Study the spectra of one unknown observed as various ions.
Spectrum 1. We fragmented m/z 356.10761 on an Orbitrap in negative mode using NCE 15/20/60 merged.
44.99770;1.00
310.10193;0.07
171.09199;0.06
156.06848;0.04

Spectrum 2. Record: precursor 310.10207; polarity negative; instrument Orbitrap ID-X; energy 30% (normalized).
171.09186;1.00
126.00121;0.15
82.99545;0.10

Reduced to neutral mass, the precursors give 311.1094 from 356.10761 as [M+HCOO]-; 311.1093 from 310.10207 as [M-H]-.
1. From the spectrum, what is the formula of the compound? C17H17N3OS
2. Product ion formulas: from the [M-H]- precursor, 126.00121 C5H4NOS-; 82.99545 C4H3S-
3. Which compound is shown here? N-{2-[4-(1-methyl-1H-pyrazol-5-yl)phenyl]ethyl}thiophene-3-carboxamide
4. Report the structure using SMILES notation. Cn1nccc1-c1ccc(CCNC(=O)c2ccsc2)cc1
